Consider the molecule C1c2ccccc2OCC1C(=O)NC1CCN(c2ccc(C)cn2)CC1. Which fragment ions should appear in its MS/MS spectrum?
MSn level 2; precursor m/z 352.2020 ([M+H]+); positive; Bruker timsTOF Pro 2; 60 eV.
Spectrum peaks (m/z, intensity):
121.0766;100 = C7H9N2+, 92.0501;32 = C6H6N+, 147.0923;23 = C9H11N2+, 105.0704;20 = C8H9+, 175.1231;5 = C11H15N2+, 133.0648;4 = C9H9O+, 133.0766;4 = C8H9N2+, 173.1073;3 = C11H13N2+
CCS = 178.1
